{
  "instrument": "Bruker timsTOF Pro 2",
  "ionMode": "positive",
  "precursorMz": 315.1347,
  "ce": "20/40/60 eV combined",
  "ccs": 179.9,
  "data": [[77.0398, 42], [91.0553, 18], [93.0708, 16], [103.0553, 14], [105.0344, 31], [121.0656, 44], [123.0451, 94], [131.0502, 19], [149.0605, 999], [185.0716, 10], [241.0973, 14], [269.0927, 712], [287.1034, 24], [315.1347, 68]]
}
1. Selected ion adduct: [M+H]+
2. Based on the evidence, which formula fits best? C17H18N2O4
3. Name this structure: ethyl 5-{[(2,3-dihydro-1,4-benzodioxin-6-yl)methyl]amino}pyridine-2-carboxylate
4. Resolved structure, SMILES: c1(C(=O)OCC)ccc(NCc2ccc3c(c2)OCCO3)cn1
